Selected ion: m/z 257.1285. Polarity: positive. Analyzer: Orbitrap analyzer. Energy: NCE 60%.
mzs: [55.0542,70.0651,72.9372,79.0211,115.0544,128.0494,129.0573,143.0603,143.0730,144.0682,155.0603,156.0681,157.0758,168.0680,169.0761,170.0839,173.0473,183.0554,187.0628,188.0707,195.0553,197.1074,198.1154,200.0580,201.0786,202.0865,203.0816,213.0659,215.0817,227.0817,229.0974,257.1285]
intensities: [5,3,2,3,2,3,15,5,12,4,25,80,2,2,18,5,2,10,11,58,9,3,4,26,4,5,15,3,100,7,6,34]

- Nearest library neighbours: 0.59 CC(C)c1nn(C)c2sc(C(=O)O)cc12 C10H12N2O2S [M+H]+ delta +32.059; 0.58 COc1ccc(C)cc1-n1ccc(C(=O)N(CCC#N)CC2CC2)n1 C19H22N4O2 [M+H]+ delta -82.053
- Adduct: [M+H]+
- Enter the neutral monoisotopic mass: 256.1212
- Formula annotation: C15H16N2O2
- Top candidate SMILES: COC(=O)c1ccc2nccc(N3CCCC3)c2c1
